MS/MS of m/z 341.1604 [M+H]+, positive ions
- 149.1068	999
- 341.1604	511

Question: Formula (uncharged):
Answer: C18H20N4O3
Question: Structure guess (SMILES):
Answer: Cn1nc(CNC(=O)Cn2c(=O)oc3ccccc32)c2c1CCCC2
Question: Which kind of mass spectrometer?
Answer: Orbitrap ID-X
Question: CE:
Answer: 20% (normalized)
